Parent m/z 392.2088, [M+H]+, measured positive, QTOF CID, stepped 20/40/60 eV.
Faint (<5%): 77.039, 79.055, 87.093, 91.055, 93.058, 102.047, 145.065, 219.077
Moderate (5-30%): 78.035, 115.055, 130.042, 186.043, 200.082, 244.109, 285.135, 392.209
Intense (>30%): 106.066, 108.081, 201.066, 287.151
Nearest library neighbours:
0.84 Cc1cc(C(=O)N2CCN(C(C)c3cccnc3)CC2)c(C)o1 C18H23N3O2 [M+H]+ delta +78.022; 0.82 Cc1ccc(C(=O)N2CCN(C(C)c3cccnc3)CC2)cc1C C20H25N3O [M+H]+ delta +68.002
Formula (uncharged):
C22H25N5O2
Interpreted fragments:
287.151 C15H19N4O2+, 285.135 C15H17N4O2+, 244.109 C13H14N3O2+, 201.066 C11H9N2O2+, 130.042 C7H4N3+, 108.081 C7H10N+, 106.066 C7H8N+, 78.035 C5H4N+
Structural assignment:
COc1ccccc1-c1cc(C(=O)N2CCN(C(C)c3cccnc3)CC2)[nH]n1
Chemical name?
1-[3-(2-methoxyphenyl)-1H-pyrazole-5-carbonyl]-4-[1-(pyridin-3-yl)ethyl]piperazine
